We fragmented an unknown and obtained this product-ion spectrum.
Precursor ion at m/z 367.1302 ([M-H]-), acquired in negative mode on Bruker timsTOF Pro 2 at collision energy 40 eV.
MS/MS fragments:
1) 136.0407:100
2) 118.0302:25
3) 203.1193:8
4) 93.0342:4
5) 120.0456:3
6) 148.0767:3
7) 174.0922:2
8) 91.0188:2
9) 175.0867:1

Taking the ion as [M-H]-, the neutral mass is 367.1302 + 1.0073 = 368.1375 Da.
Accurate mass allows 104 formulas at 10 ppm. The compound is C20H20N2O5 (+0.7 ppm, 12 rings plus double bonds).
Peak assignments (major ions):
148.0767 C9H10NO-, loss of C11H9NO4
136.0407 C7H6NO2-, loss of C13H13NO3
120.0456 C7H6NO-, loss of C13H13NO4
118.0302 C7H4NO-, loss of C13H15NO4
93.0342 C6H5O-, loss of C14H14N2O4
It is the C20H20N2O5 compound drawn as NC(=O)c1ccccc1OCc1cccc(C(=O)N(CC(=O)O)C2CC2)c1.
